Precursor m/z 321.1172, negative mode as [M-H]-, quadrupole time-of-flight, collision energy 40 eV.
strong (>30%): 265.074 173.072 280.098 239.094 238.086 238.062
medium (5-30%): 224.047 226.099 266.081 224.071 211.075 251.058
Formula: C15H16F2N4O2
functional_groups: amide, benzene ring, pyrazole
What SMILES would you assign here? CC(=O)Nc1cc(C(=O)Nc2cnn(C)c2C(F)F)ccc1C
Q: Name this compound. N-[5-(difluoromethyl)-1-methyl-1H-pyrazol-4-yl]-3-acetamido-4-methylbenzamide
